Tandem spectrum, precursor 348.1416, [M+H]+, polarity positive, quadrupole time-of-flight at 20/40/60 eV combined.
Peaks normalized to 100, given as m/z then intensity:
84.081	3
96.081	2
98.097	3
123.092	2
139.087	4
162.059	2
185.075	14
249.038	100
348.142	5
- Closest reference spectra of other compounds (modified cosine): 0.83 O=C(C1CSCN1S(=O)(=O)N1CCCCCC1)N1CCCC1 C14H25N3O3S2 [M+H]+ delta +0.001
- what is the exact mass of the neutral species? 347.1337
- Formulas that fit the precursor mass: C14H25N3O3S2 (+1.7 ppm), C8H23Cl2N9O2 (-2.5 ppm), C13H20F2N5O2P (+5.9 ppm); 68 CHNOPSFCl formulas within 10 ppm
- Assigned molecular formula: C14H25N3O3S2
- Are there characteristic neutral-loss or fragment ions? 84.081 = tetrahydropyridinium (piperidine type)
- Hydrogen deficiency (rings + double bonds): 4
- Does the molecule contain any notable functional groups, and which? amide, sulfonamide, thioether, piperidine, pyrrolidine
- Elucidated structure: CC1CCCN(S(=O)(=O)N2CSCC2C(=O)N2CCCC2)C1
- Substance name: 3-methyl-1-{[4-(pyrrolidine-1-carbonyl)-1,3-thiazolidin-3-yl]sulfonyl}piperidine
